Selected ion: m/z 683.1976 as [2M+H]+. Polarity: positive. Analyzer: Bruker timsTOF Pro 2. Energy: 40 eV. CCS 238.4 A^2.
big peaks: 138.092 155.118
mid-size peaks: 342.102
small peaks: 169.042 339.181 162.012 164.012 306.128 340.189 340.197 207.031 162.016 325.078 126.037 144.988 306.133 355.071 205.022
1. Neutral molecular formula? C15H20ClN3O2S
2. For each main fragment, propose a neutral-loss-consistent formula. 169.042 C7H9N2OS+; 155.118 C8H15N2O+; 138.092 C8H12NO+
3. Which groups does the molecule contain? lactam, urea, thiophene, aryl chloride
4. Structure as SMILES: O=C1CC2(NC(=O)NCCc3ccc(Cl)s3)CCCCC2N1
